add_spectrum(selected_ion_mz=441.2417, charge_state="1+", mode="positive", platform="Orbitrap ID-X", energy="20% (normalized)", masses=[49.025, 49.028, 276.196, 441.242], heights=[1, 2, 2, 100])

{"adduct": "[M+H]+", "formula": "C22H36N2O5S", "class": "Amino acids, peptides, and analogues", "smiles": "CCCCS(=O)(=O)NC(Cc1ccc(OCCCCC2CCNCC2)cc1)C(=O)O", "name": "tirofiban"}
